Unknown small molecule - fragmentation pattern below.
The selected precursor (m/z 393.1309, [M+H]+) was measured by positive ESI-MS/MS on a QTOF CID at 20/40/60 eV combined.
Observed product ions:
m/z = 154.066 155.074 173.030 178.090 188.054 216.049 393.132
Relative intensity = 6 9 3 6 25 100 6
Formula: C19H24N2O3S2
Groups: amide, thiophene
Smiles: CC1(C)CCN(C(=O)c2c(-n3cccc3)sc3c2CCC3)CCS1(=O)=O
Name: 7,7-dimethyl-4-[2-(1H-pyrrol-1-yl)-4H,5H,6H-cyclopenta[b]thiophene-3-carbonyl]-1lambda6,4-thiazepane-1,1-dione
